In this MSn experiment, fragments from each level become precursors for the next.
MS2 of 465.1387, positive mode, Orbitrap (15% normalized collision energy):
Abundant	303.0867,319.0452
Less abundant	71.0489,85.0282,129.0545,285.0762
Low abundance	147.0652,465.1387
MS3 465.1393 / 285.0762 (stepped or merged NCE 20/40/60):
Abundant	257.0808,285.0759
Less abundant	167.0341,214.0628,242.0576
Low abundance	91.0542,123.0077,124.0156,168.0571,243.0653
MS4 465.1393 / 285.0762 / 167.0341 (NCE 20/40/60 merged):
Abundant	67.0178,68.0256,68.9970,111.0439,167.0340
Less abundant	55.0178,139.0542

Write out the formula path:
C22H25O11+, minus C6H12O6 gives C16H13O5+, minus C8H6O gives C8H7O4+
{"adduct": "[M+H]+", "formula": "C22H24O11", "class": "Organooxygen compounds / Carbohydrates and carbohydrate conjugates", "smiles": "COc1cc(O)c2c(=O)cc(C3(O)C=CC(OC4OC(CO)C(O)C(O)C4O)C=C3)oc2c1"}
